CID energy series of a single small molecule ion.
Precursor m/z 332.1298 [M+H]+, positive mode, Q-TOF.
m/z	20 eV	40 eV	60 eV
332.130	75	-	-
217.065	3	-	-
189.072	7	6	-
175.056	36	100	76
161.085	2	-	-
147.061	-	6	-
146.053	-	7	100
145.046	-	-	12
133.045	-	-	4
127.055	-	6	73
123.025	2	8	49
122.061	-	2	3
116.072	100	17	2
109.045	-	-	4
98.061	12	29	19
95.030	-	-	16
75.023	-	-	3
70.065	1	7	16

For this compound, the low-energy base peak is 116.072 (C5H10NO2+) and the high-energy base peak is 146.053 (C10H7F+).
{"fragments": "175.056 C11H8FO+, 146.053 C10H7F+, 145.046 C10H6F+, 116.072 C5H10NO2+, 98.061 C5H8NO+, 95.030 C6H4F+, 70.065 C4H8N+", "formula": "C18H18FNO4", "smiles": "O=C(O)C1CCN(C(=O)CCc2ccc(-c3ccccc3F)o2)C1", "name": "1-{3-[5-(2-fluorophenyl)furan-2-yl]propanoyl}pyrrolidine-3-carboxylic acid"}
